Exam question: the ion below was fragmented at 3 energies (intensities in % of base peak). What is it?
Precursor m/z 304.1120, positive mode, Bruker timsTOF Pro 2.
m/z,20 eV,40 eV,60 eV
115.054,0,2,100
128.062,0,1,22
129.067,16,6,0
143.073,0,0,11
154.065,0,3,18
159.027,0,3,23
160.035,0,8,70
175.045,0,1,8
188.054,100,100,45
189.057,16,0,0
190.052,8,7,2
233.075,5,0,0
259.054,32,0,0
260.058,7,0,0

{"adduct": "[M+H]+", "fragments": "259.054 C13H11N2O2S+; 188.054 C11H10NS+; 160.035 C10H8S+; 159.027 C10H7S+; 129.067 C5H9N2O2+", "formula": "C15H17N3O2S", "smiles": "CCNC(=O)NC(=O)CNc1cccc(-c2ccsc2)c1"}
